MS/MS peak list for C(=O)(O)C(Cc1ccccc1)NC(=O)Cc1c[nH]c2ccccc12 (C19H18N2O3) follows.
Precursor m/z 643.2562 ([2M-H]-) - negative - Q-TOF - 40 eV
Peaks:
dominant at m/z 321.1253 [C19H17N2O3-]	164.0717 [C9H10NO2-].
minor at m/z 277.1354 [C18H17N2O-]	173.0714 [C10H9N2O-]	147.0441 [C9H7O2-].
Collision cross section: 237.7
